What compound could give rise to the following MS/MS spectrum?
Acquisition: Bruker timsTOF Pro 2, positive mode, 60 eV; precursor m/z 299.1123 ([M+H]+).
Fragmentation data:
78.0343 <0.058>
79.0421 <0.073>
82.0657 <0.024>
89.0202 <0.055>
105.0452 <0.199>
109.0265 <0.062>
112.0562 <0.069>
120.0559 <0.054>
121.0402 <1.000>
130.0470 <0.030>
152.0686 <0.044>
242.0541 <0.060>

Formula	C13H13F3N4O
Smiles	CN1CC(c2nc(-c3ccncc3)no2)C(C(F)(F)F)C1
